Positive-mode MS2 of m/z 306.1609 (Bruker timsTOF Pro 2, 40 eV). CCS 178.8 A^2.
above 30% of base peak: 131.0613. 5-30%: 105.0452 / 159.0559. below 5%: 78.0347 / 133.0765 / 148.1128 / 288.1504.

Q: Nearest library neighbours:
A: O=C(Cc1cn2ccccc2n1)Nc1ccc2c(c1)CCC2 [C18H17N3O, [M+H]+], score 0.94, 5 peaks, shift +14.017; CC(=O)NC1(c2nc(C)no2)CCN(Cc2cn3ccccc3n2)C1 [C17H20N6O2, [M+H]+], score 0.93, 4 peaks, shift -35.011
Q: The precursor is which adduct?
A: [M+H]+
Q: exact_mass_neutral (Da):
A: 305.1528
Q: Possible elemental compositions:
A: C19H19N3O (+2.7 ppm), C11H23N5O3S (+4.8 ppm), C14H25FNO3P (-6.5 ppm); 22 CHNOPSFCl formulas within 10 ppm
Q: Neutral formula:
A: C19H19N3O
Q: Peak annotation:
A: 288.1504 C19H18N3+; 159.0559 C9H7N2O+; 131.0613 C8H7N2+
Q: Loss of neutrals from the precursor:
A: H2O (water) to 288.1504
Q: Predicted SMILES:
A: O=C(Cc1cn2ccccc2n1)Nc1cccc2c1CCCC2
